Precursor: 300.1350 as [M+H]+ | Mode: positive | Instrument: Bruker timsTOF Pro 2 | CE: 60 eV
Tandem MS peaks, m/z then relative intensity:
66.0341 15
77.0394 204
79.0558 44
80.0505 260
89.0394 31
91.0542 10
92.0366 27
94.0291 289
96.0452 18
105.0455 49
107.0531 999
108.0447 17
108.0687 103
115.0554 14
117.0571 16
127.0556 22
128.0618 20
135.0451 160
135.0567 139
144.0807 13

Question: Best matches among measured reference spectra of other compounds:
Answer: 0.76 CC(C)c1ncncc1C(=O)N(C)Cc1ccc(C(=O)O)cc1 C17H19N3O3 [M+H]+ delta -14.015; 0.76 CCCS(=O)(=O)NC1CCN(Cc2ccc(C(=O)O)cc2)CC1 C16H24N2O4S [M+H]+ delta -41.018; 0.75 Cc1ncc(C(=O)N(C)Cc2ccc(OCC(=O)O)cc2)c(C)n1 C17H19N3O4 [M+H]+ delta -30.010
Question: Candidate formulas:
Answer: C16H17N3O3 (+2.4 ppm), C13H24ClF2NS (-2.9 ppm), C13H21ClF3NO (+4.5 ppm); 31 CHNOPSFCl formulas within 10 ppm
Question: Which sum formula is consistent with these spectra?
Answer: C16H17N3O3
Question: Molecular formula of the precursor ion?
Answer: C16H18N3O3+
Question: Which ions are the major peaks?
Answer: 135.0567 C7H7N2O+, 135.0451 C8H7O2+, 108.0687 C6H8N2+, 105.0455 C6H5N2+, 77.0394 C6H5+
Question: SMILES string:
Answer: Cc1ncc(C(=O)N(C)Cc2ccc(C(=O)O)cc2)c(C)n1
Question: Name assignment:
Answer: 4-{[1-(2,4-dimethylpyrimidin-5-yl)-N-methylformamido]methyl}benzoic acid
